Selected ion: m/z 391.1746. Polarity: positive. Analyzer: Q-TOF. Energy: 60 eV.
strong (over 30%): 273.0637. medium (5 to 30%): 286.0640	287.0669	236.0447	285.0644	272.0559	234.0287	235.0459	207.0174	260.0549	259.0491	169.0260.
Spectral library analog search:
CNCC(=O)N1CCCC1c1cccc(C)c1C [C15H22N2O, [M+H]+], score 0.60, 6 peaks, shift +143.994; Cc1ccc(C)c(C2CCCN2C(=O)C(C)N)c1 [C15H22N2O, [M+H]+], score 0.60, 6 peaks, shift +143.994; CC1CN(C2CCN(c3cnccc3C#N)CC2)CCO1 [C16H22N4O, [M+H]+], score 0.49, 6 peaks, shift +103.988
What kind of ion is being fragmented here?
[M+H]+
Suggest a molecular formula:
C20H21F3N4O
Major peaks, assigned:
285.0644 C16H8F3N2+; 273.0637 C15H8F3N2+; 272.0559 C15H7F3N2+; 236.0447 C11H5F3N3+; 234.0287 C11H3F3N3+
Moieties:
alcohol, secondary amine, nitrile, benzene ring, pyridine, piperidine, aryl fluoride
Compound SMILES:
C(#N)c1cnc2c(F)c(F)c(F)cc2c1N1CCC(CO)(NCC2CC2)CC1
